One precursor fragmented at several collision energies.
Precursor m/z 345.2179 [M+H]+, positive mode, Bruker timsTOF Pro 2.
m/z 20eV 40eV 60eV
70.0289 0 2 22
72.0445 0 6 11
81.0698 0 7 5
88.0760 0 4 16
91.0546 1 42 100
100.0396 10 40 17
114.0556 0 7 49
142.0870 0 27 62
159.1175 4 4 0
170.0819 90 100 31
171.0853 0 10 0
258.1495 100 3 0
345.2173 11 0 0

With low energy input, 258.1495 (C16H20NO2+) is the prominent product ion; with high energy input, 91.0546 (C7H7+) is.
fragments: 258.1495 C16H20NO2+, 170.0819 C8H12NO3+, 142.0870 C7H12NO2+, 114.0556 C5H8NO2+, 100.0396 C4H6NO2+, 91.0546 C7H7+, 88.0760 C4H10NO+, 72.0445 C3H6NO+
formula: C20H28N2O3
smiles: O=C(CCC(=O)N1CCOCC1)NC1CCCC1Cc1ccccc1
name: N-(2-benzylcyclopentyl)-4-(morpholin-4-yl)-4-oxobutanamide
